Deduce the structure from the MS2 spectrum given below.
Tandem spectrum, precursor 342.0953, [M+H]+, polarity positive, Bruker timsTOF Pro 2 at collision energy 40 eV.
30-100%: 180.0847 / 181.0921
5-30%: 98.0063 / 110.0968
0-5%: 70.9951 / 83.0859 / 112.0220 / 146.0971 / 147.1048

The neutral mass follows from [M+H]+ as 342.0953 - 1.0073 = 341.0880 Da.
Formula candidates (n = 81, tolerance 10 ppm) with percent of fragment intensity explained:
C16H14F3NO4 +1.6 ppm, 100%
C22H15NOS +1.7 ppm, 100%
C13H15F4NO5 -1.8 ppm, 100%
C14H19N3O3S2 +3.6 ppm, 100%
Candidates C14H19N3O3S2 and C16H14F3NO4 explain the spectrum equally; C14H19N3O3S2 is correct (+3.6 ppm, RDBE 7).
Annotated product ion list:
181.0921 C10H15NS+, loss of C4H5N2O3S
180.0847 C10H14NS+, loss of C4H6N2O3S
112.0220 C5H6NS+, loss of C9H14N2O3S
98.0063 C4H4NS+, loss of C10H16N2O3S
Substructures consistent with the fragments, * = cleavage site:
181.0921 *Cc1csc(C2CCCCC2)n1
180.0847 *Cc1csc(C2CCCCC2)n1
98.0063 *Cc1csc(*)n1
The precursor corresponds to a C14H19N3O3S2 species with structure Cc1nc(CS(=O)(=O)Cc2csc(C3CCCCC3)n2)no1.
A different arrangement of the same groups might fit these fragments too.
